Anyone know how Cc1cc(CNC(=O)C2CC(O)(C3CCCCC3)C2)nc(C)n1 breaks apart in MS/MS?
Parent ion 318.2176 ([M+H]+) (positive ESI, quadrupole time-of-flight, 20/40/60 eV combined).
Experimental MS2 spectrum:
(67.0553 0.04) = C5H7+
(77.0395 0.10) = C6H5+
(79.0550 0.11) = C6H7+
(81.0706 0.06) = C6H9+
(91.0551 0.10) = C7H7+
(93.0707 0.21) = C7H9+
(95.0497 0.02) = C6H7O+
(105.0705 0.03) = C8H9+
(107.0863 0.10) = C8H11+
(109.0768 0.04) = C6H9N2+
(135.1175 0.19) = C10H15+
(137.0954 0.05) = C9H13O+
(138.1031 0.32) = C7H12N3+
(145.1018 0.04) = C11H13+
(163.1125 0.21) = C11H15O+
(282.1971 0.07) = C18H24N3+
(300.2081 1.00) = C18H26N3O+
(318.2182 0.13) = C18H28N3O2+
